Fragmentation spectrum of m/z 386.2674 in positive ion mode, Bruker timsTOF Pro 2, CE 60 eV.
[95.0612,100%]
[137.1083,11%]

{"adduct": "[M+H]+", "formula": "C20H31N7O", "fragments": "137.1083 C8H13N2+; 95.0612 C5H7N2+", "rdbe": "9", "smiles": "CNC(=O)c1nc(C)c(C)c(N2CCC(NCc3cn(C(C)C)nc3C)C2)n1"}
